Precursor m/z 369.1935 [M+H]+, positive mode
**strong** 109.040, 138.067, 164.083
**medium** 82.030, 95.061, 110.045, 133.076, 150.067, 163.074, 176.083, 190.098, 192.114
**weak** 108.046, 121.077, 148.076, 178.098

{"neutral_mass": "368.1848", "formula": "C20H24N4O3", "precursor_ion": "C20H25N4O3+", "fragments": "192.114 C10H14N3O+; 190.098 C10H12N3O+; 176.083 C9H10N3O+; 164.083 C8H10N3O+; 150.067 C7H8N3O+; 138.067 C6H8N3O+; 109.040 C5H5N2O+; 95.061 C5H7N2+", "smiles": "COc1ccnc(N2CCC(C(=O)N3CCOc4cc(C)ccc43)CC2)n1", "instrument": "Bruker timsTOF Pro 2", "collision_energy": "60 eV", "ccs": "190.2"}
